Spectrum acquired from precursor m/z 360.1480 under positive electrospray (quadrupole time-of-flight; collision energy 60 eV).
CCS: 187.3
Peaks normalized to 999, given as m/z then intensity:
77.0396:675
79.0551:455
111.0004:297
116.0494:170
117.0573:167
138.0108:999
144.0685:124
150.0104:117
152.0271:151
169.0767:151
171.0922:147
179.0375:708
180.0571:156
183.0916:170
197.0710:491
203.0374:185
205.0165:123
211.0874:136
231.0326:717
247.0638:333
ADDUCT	[M+H]+
FRAGMENTS	247.0638 C13H12ClN2O+; 231.0326 C12H8ClN2O+; 203.0374 C11H8ClN2+; 197.0710 C12H9N2O+; 179.0375 C9H8ClN2+; 111.0004 C6H4Cl+; 79.0551 C6H7+; 77.0396 C6H5+
FORMULA	C19H22ClN3O2
RDBE	10
GROUPS	amide, alcohol, benzene ring, pyrazole, aryl chloride
SMILES	CC(C)c1c(C(=O)NC2C=CC(CO)C2)cnn1-c1ccccc1Cl
NAME	1-(2-chlorophenyl)-N-[(1S,4R)-4-(hydroxymethyl)cyclopent-2-en-1-yl]-5-(propan-2-yl)-1H-pyrazole-4-carboxamide
